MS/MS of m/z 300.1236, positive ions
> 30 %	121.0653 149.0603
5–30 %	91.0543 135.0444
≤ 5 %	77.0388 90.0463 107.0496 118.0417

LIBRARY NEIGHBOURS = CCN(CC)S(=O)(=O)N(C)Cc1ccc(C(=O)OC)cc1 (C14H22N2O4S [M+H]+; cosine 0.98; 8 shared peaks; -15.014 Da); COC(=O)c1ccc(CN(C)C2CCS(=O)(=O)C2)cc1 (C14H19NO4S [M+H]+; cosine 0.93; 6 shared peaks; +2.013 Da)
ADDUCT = [M+H]+
NEUTRAL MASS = 299.1158
CANDIDATE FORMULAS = C17H17NO4 (+1.9 ppm), C15H19F2NOS (+2.6 ppm), C7H19Cl2N9 (+7.6 ppm), C17H18ClN3 (-8.7 ppm); 33 CHNOPSFCl formulas within 10 ppm
FORMULA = C17H17NO4
SMILES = COC(=O)c1ccc(CNC(=O)c2cccc(OC)c2)cc1
NAME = methyl 4-{[(3-methoxyphenyl)formamido]methyl}benzoate
INSTRUMENT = Bruker timsTOF Pro 2
COLLISION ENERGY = 40 eV
CCS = 177.2
